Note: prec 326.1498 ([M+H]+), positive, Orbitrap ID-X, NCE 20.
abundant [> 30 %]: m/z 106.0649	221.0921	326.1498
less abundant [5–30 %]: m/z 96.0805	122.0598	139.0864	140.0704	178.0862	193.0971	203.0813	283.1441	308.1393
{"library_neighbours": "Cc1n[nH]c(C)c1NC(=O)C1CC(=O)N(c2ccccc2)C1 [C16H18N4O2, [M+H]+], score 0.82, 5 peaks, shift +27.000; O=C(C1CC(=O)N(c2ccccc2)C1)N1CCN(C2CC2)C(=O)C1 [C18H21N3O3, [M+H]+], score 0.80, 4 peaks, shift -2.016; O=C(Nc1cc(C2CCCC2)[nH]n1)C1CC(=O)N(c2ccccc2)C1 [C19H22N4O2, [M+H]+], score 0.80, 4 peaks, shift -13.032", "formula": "C18H19N3O3", "groups": "amide; lactam; benzene ring", "smiles": "O=C(Nc1onc2c1CCCC2)C1CC(=O)N(c2ccccc2)C1"}
